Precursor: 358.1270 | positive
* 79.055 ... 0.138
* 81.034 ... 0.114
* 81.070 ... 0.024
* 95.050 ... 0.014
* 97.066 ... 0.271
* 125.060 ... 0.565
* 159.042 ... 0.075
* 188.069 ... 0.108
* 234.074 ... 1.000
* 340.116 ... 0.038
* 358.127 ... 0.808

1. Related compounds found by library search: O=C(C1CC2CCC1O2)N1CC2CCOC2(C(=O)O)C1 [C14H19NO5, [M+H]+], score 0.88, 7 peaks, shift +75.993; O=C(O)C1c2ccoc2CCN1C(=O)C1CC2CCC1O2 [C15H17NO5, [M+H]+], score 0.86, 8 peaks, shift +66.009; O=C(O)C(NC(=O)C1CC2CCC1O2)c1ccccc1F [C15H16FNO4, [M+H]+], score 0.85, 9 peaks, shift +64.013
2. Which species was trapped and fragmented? [M+H]+
3. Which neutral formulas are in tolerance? C17H18F3NO4 (+2.6 ppm), C19H19NO6 (-4.2 ppm), C20H15N5O2 (-8.0 ppm), C15H26ClF2NS2 (+9.5 ppm); 76 CHNOPSFCl formulas within 10 ppm
4. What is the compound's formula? C17H18F3NO4
5. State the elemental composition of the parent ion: C17H19F3NO4+
6. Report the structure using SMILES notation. O=C(O)CN(Cc1ccc(C(F)(F)F)cc1)C(=O)C1CC2CCC1O2
7. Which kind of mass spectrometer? Bruker timsTOF Pro 2
8. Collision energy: 20 eV
9. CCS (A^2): 178.3
